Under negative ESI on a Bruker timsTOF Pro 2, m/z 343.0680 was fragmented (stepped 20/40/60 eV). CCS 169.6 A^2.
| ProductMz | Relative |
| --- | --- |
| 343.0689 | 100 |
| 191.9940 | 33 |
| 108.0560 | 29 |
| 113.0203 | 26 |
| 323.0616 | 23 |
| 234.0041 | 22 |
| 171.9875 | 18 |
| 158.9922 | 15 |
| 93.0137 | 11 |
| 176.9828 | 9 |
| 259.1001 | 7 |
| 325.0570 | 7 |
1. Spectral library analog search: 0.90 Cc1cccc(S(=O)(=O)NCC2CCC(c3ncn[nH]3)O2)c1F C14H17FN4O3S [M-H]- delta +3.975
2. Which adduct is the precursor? [M-H]-
3. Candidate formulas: C13H14F2N4O3S (-0.6 ppm), C8H17F4N2O6P (-2.2 ppm), C18H11F3N2O2 (-5.8 ppm), C9H10F2N10OS (+7.2 ppm), C17H14FN2O3P (+7.8 ppm); 112 CHNOPSFCl formulas within 10 ppm
4. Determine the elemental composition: C13H14F2N4O3S
5. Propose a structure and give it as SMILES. C1CC(CNS(=O)(=O)c2ccc(F)cc2F)OC1c1ncn[nH]1
